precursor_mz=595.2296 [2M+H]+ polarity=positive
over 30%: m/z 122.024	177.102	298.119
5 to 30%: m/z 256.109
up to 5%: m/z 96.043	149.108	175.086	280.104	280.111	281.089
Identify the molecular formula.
C16H15N3O3
Assign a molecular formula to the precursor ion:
C32H31N6O6+
Annotated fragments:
298.119 C16H16N3O3+; 177.102 C10H13N2O+; 122.024 C6H4NO2+
Structure, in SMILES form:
O=C(Nc1ccc(N2CCCC2=O)cc1)c1ccc(O)nc1
Instrument:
Bruker timsTOF Pro 2
Collision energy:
60 eV
CCS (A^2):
228.1
